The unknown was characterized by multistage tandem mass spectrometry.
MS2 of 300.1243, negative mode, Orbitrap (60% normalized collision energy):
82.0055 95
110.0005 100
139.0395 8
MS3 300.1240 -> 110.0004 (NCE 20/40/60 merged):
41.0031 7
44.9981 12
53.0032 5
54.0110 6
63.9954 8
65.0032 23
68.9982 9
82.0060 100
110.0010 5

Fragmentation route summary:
C17H18NO4- -(C12H16NO)-> C5H2O3-
Question: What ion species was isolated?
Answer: [M-H]-
Question: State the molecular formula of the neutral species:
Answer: C17H19NO4
Question: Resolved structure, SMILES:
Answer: c1cccc(CCCNC(=O)c2cc(=O)c(OCC)co2)c1
